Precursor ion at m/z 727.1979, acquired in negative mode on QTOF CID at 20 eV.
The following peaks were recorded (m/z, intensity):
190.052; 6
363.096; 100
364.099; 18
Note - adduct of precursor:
[2M-H]-
Monoisotopic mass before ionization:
364.1035
Which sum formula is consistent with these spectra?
C18H15F3N2O3
